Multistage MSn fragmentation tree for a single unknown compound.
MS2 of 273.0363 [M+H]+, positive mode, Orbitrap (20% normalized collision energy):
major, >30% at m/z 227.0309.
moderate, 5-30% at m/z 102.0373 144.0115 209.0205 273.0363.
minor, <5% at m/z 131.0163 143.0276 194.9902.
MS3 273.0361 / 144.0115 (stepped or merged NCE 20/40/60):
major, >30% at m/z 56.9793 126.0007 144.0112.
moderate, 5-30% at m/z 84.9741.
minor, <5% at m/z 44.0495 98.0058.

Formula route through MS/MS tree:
C10H13N2O3S2+, minus C5H7NOS gives C5H6NO2S+
Formula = C10H12N2O3S2
Name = 3-(2-Methylthiazole-4-carboxamido)tetrahydrothiophene-3-carboxylic acid
Smiles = Cc1nc(C(=O)NC2(C(=O)O)CCSC2)cs1
